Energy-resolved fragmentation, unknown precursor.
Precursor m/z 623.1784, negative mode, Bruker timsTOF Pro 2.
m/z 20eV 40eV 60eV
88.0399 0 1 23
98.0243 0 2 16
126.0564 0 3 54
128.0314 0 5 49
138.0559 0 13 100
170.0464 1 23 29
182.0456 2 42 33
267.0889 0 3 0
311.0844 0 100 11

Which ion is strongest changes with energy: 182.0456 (C8H8NO4-) at the low end, 138.0559 (C7H8NO2-) at the high end.
1. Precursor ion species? [2M-H]-
2. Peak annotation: 311.0844 C14H13F2N2O4-; 182.0456 C8H8NO4-; 170.0464 C7H8NO4-; 138.0559 C7H8NO2-; 126.0564 C6H8NO2-; 98.0243 C4H4NO2-; 88.0399 C3H6NO2-
3. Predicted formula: C14H14F2N2O4
4. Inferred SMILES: CC(NC(=O)C1CC(=O)N(c2ccc(F)cc2F)C1)C(=O)O
5. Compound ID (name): (2S)-2-{[1-(2,4-difluorophenyl)-5-oxopyrrolidin-3-yl]formamido}propanoic acid
